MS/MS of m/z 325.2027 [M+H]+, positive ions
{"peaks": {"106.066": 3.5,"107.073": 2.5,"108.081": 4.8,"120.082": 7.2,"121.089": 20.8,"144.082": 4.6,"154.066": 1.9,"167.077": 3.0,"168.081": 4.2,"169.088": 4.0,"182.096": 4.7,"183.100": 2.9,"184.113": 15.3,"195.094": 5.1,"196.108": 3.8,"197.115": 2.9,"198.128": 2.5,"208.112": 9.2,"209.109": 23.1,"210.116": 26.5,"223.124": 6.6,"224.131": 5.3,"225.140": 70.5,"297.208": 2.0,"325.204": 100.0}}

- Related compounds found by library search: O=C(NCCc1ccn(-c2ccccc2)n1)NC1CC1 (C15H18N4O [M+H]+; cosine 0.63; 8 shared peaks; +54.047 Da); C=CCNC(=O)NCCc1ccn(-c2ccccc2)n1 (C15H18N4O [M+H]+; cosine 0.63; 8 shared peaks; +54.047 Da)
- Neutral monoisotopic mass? 324.1950
- Formulas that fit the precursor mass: C11H26ClFN8 (+0.4 ppm), C19H24N4O (+1.3 ppm), C18H29ClN2O (-4.4 ppm), C16H28N4OS (-9.1 ppm); 24 CHNOPSFCl formulas within 10 ppm
- Which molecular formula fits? C19H24N4O
- What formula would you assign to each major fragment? 225.140 C15H17N2+; 210.116 C14H14N2+; 209.109 C14H13N2+; 208.112 C15H14N+; 121.089 C8H11N+
- 2D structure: Cc1cc(CNc2cccc(CN3CCNC(=O)C3)c2)cc(C)n1
- Name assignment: 4-[(3-{[(2,6-dimethylpyridin-4-yl)methyl]amino}phenyl)methyl]piperazin-2-one
- Instrument: Bruker timsTOF Pro 2
- Collision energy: 20/40/60 eV combined
- CCS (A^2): 170.2
